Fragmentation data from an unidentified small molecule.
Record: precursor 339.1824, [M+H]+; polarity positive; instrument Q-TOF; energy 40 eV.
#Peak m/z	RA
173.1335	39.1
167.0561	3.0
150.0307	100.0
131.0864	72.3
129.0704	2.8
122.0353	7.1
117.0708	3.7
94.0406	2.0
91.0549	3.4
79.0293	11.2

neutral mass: 338.1743
precursor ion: C19H23N4O2+
fragments: 173.1335 C13H17+, 150.0307 C6H4N3O2+, 131.0864 C10H11+
diagnostic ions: 91.0549 = benzyl/tropylium
formula: C19H22N4O2
rdbe: 11
groups: amide; benzene ring
smiles: CC(C)c1ccc2c(c1)C(NC(=O)c1nccnc1C(N)=O)CCC2
